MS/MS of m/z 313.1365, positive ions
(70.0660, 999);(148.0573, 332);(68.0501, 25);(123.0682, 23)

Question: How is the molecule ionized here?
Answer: [M+H]+
Question: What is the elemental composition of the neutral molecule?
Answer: C15H18F2N2O3
Question: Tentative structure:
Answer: FC(F)C(=O)N1CCCC1C(=O)Nc1cc(C)ccc1OC
Question: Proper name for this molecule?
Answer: 1-(2,2-difluoroacetyl)-N-(2-methoxy-5-methylphenyl)pyrrolidine-2-carboxamide
Question: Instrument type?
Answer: Bruker timsTOF Pro 2
Question: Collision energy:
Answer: 60 eV
Question: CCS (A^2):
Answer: 168.6
